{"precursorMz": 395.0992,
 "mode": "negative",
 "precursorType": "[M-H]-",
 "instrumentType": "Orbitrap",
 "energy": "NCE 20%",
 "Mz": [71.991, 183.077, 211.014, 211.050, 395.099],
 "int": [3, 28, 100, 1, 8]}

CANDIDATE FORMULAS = C17H18F2N4O3S (-0.7 ppm), C11H26ClFN4O4S2 (-0.8 ppm), C13H21ClF4N2O5 (-2.6 ppm), C11H24Cl2F2N6OS (-3.2 ppm), C21H26Cl2OS (-4.2 ppm); 95 CHNOPSFCl formulas within 5 ppm
FORMULA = C17H18F2N4O3S
GROUPS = amide; methoxy; tertiary amine; benzene ring; pyrrolidine; thiazole; aryl fluoride
SMILES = COC1CC(C(N)=O)N(CC(=O)Nc2nc(-c3ccc(F)c(F)c3)cs2)C1
